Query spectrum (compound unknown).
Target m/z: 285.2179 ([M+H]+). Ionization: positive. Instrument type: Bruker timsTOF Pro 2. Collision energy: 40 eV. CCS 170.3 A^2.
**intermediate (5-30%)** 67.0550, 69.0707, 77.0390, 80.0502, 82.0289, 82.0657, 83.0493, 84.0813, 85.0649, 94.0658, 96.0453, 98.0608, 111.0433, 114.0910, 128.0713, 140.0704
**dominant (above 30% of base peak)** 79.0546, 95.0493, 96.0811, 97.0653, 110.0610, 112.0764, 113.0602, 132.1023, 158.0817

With [M+H]+ as the ion type, we get M = 285.2179 - 1.0073 = 284.2106.
Note: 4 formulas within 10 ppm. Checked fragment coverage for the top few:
C15H28N2O3 +2.2 ppm, 97%
C13H25FN6 -6.5 ppm, 41%
C15H28F4 -7.4 ppm, 1%
C8H25FN8O2 +7.6 ppm, 21%
With C15H28N2O3, the peak at m/z 132.1023 becomes C6H14NO2+; with C13H25FN6 it stays unassigned.
Looks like C15H28N2O3 is the answer: fragments fit, +2.2 ppm, RDBE 3.
Taking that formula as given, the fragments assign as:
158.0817 C7H12NO3+, loss of C8H17N
132.1023 C6H14NO2+, loss of C9H15NO
113.0602 C6H9O2+, loss of C9H20N2O
112.0764 C6H10NO+, loss of C9H19NO2
97.0653 C6H9O+, loss of C9H20N2O2
96.0811 C6H10N+, loss of C9H19NO3
79.0546 C6H7+, loss of C9H22N2O3
Compound: C(=O)(NCC1(CC(C)C)CC1)N1CC(CO)C(CO)C1; Formula: C15H28N2O3
